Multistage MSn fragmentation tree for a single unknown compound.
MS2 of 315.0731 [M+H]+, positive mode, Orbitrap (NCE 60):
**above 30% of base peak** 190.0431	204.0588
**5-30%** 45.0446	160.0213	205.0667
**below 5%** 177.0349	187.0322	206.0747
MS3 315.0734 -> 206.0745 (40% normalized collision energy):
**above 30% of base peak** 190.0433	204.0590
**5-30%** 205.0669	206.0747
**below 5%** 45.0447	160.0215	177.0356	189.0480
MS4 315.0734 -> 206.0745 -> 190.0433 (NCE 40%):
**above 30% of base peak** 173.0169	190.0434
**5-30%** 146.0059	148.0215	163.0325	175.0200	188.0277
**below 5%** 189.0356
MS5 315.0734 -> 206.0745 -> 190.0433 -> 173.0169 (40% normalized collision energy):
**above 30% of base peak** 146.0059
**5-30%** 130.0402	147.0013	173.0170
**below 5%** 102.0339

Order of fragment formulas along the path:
C15H15N4S2+ -(C5H3NS)-> C10H12N3S+ -(CH4)-> C9H8N3S+ -(H3N)-> C9H5N2S+
What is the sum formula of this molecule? C15H14N4S2. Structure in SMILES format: C(=NNc1ncnc2sc3c(c12)CCCC3)c1cccs1.
